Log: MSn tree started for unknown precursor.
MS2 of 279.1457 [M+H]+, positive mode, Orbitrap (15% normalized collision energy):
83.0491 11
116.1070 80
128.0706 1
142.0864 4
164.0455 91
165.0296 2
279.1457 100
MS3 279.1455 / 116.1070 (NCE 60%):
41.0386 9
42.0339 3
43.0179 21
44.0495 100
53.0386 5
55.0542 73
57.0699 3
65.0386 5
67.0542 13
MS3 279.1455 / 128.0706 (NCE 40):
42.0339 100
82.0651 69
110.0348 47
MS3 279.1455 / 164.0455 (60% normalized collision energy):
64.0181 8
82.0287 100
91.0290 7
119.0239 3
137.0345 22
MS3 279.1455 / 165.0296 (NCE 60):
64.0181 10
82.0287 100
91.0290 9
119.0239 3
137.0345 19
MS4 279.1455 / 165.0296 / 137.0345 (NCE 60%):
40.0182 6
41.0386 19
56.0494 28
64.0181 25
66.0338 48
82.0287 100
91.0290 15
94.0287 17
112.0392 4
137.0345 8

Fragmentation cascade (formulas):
C13H19N4O3+, minus C7H5N3O2 gives C6H14NO+
C13H19N4O3+, minus C7H9N3O gives C6H10NO2+
C13H19N4O3+, minus C6H13NO gives C7H6N3O2+
Formula	C13H18N4O3
Smiles	CN(CC1CCOC1)C(=O)Nc1cccc(C(N)=O)n1
Name	6-({methyl[(oxolan-3-yl)methyl]carbamoyl}amino)pyridine-2-carboxamide
